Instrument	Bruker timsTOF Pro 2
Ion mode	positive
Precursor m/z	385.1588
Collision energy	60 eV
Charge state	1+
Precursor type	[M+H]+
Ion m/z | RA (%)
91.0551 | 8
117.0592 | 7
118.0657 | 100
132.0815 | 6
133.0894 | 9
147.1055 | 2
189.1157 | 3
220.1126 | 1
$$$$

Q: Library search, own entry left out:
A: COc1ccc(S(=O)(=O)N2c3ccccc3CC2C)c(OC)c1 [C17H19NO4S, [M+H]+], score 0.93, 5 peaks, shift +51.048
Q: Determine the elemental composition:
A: C21H24N2O3S
Q: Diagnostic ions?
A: 91.0551 = benzyl/tropylium
Q: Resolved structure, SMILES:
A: CC(=O)N1CCc2ccc(S(=O)(=O)N3c4ccccc4CC3C)cc2CC1
Q: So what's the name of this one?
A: 1-{7-[(2-methyl-2,3-dihydro-1H-indol-1-yl)sulfonyl]-2,3,4,5-tetrahydro-1H-3-benzazepin-3-yl}ethan-1-one
